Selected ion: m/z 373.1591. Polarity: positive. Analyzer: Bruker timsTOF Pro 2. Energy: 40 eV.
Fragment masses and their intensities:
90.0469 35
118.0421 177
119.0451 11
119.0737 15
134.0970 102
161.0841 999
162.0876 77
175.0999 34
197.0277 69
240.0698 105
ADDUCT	[M+H]+
FORMULA	C20H24N2O3S
SMILES	C1(c2ccccc2)CN(C)CCN1C(=O)c1ccc(CS(C)(=O)=O)cc1
